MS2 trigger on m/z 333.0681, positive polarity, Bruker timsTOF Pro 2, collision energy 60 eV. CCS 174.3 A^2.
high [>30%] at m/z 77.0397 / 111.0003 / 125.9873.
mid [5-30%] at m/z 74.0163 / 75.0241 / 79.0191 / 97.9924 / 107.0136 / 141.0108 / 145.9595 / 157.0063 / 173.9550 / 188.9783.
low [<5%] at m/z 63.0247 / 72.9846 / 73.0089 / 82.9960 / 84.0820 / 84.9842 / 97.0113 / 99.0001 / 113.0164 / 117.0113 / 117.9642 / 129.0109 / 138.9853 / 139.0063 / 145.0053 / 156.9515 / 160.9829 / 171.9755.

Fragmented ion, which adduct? [M+H]+
Monoisotopic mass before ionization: 332.0598
What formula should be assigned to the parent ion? C13H18ClN2O4S+
Major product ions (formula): 188.9783 C7H6ClO2S+; 157.0063 C5H5N2O2S+; 141.0108 C7H6ClO+; 111.0003 C6H4Cl+; 79.0191 C5H3O+; 77.0397 C6H5+; 75.0241 C6H3+; 74.0163 C6H2+
Which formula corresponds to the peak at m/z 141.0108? C7H6ClO+
If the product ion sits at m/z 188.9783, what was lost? C6H12N2O2
Is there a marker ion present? 77.0397 = phenyl
Elemental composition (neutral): C13H17ClN2O4S
Number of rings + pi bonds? 6
Structural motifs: lactam; methoxy; sulfonamide; benzene ring; aryl chloride
Structural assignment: COc1ccc(S(=O)(=O)NC2C(=O)NCC2(C)C)cc1Cl
Name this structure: 3-chloro-N-(4,4-dimethyl-2-oxopyrrolidin-3-yl)-4-methoxybenzene-1-sulfonamide
